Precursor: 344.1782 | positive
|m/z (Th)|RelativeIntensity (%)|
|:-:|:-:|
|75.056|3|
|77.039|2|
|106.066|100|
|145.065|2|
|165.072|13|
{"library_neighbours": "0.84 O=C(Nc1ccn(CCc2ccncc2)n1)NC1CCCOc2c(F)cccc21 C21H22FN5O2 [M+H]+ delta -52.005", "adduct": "[M+H]+", "formula": "C19H22FN3O2", "name": "1-(9-fluoro-2,3,4,5-tetrahydro-1-benzoxepin-5-yl)-3-methyl-3-[2-(pyridin-4-yl)ethyl]urea", "smiles": "CN(CCc1ccncc1)C(=O)NC1CCCOc2c(F)cccc21", "instrument": "Bruker timsTOF Pro 2", "collision_energy": "40 eV", "ccs": "171.4"}
